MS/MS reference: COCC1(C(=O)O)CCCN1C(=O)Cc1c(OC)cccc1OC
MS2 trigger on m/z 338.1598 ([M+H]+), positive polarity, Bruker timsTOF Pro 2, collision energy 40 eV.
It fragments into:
77.0387 , 62 <C6H5+>
82.0650 , 156 <C5H8N+>
84.0805 , 27 <C5H10N+>
91.0543 , 426 <C7H7+>
93.0700 , 133 <C7H9+>
100.0758 , 51 <C5H10NO+>
103.0546 , 27 <C8H7+>
110.0603 , 100 <C6H8NO+>
114.0918 , 759 <C6H12NO+>
121.0652 , 132 <C8H9O+>
123.0810 , 101 <C8H11O+>
128.0710 , 556 <C6H10NO2+>
151.0759 , 999 <C9H11O2+>
160.0975 , 324 <C7H14NO3+>
306.1338 , 40 <C16H20NO5+>
